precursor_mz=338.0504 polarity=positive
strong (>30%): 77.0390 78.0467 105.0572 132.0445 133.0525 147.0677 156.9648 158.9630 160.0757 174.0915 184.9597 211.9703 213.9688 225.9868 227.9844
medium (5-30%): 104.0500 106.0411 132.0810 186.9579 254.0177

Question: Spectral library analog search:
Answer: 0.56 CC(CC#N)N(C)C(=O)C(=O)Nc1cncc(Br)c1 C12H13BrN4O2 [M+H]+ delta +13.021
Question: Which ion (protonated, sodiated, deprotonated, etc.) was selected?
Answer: [M+H]+
Question: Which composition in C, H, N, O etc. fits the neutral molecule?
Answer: C14H16BrN3O2
Question: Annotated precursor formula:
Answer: C14H17BrN3O2+
Question: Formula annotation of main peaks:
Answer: 211.9703 C8H7BrNO+; 174.0915 C11H12NO+; 78.0467 C6H6+
Question: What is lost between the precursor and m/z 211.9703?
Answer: C6H10N2O
Question: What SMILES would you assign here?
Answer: c1(C)cc2c(cc1Br)N(Cc1nnc(C)o1)CC(C)O2
Question: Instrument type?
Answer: Bruker timsTOF Pro 2
Question: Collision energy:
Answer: 60 eV
Question: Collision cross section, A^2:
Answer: 169.8
